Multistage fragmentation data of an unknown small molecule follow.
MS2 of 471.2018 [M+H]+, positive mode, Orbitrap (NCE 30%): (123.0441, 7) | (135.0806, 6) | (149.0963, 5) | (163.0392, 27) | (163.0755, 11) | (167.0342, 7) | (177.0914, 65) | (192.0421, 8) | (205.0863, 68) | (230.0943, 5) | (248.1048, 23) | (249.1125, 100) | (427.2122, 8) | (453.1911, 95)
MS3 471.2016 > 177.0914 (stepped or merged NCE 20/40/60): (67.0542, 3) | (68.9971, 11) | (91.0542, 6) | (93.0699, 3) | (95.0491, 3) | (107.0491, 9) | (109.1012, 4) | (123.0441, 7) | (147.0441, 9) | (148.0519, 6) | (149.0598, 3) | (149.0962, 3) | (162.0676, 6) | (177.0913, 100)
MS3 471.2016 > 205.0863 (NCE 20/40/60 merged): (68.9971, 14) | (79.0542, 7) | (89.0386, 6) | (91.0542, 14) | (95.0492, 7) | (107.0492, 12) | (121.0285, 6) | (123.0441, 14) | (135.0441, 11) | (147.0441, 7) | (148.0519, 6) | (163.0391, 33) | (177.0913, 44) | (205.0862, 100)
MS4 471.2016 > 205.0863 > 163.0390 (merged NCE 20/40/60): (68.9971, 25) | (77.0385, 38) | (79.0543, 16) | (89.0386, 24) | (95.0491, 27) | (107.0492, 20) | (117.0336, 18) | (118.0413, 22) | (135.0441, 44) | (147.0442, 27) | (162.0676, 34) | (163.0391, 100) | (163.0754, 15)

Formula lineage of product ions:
C26H31O8+ -(C15H18O6)-> C11H13O2+
C26H31O8+ -(C14H18O5)-> C12H13O3+ -(C3H6)-> C9H7O3+
Determine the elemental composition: C26H30O8
Any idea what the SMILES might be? C(CCCC)c1c(Oc2cc(O)cc3cc(CCCCC)oc(=O)c23)c(O)cc(O)c1C(=O)O
